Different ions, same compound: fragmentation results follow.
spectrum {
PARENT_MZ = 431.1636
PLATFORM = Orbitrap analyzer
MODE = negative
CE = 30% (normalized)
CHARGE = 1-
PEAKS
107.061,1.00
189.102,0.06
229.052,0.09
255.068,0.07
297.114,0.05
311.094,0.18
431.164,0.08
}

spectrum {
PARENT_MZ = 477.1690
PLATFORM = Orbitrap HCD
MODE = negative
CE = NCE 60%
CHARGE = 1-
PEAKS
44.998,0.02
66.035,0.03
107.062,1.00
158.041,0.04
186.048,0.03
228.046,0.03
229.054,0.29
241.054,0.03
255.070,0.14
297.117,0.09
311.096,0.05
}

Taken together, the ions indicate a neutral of 432.1709 from 431.1636 as [M-H]-; 432.1708 from 477.1690 as [M+HCOO]-.
Question: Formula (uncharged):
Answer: C23H21FN6O2
Question: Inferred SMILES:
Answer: Cc1cccc(NC(=O)C2CCCN(c3ncnc4onc(-c5ccc(F)cc5)c34)C2)n1
